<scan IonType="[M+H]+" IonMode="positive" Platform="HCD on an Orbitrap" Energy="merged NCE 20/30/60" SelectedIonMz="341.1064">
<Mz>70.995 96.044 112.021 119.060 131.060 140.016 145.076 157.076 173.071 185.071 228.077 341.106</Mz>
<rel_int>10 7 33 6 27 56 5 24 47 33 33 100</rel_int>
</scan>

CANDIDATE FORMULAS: C17H16N4O2S (-0.8 ppm), C13H19ClF2N2O4 (-3.0 ppm), C14H23ClFO4P (-4.5 ppm); 44 CHNOPSFCl formulas within 5 ppm
FORMULA: C17H16N4O2S
FRAGMENTS: 228.077 C12H10N3O2+; 185.071 C11H9N2O+; 173.071 C10H9N2O+; 157.076 C10H9N2+; 140.016 C6H6NOS+; 131.060 C8H7N2+; 119.060 C7H7N2+; 112.021 C5H6NS+
SMILES: Cc1nc(C)c(C(=O)N2CCc3nc4ccccn4c(=O)c3C2)s1
